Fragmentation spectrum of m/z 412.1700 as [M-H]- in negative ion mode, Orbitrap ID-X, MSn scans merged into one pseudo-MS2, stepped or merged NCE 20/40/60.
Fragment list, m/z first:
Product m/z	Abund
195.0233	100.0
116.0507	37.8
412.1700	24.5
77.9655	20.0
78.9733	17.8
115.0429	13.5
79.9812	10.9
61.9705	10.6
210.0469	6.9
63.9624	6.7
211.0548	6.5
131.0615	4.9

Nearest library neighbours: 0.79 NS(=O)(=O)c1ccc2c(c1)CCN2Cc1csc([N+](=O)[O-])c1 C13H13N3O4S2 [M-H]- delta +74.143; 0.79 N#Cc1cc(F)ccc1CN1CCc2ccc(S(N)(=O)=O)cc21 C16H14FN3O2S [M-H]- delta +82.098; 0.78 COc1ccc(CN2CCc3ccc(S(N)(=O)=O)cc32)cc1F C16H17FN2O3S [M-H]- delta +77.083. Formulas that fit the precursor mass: C22H27N3O3S (-0.1 ppm), C12H25F2N9O3S (+0.9 ppm), C13H28ClN7O6 (-4.1 ppm); 57 CHNOPSFCl formulas within 5 ppm. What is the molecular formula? C22H27N3O3S. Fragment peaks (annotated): 195.0233 C8H7N2O2S-, 116.0507 C8H6N-, 115.0429 C8H5N-, 78.9733 HNO2S-, 77.9655 NO2S-. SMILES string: Cc1cc(C)c2c(c1)N(CC(=O)N1c3ccc(S(N)(=O)=O)cc3CC1C)CCC2.
